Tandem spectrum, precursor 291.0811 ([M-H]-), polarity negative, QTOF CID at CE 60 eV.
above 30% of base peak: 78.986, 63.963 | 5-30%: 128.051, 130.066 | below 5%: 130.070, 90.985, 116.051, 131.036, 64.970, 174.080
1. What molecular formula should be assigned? C14H16N2O3S
2. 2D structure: c1ccc2[nH]cc(CC(=O)N3CCS(=O)(=O)CC3)c2c1
3. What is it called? 4-[2-(1H-indol-3-yl)acetyl]-1lambda6-thiomorpholine-1,1-dione
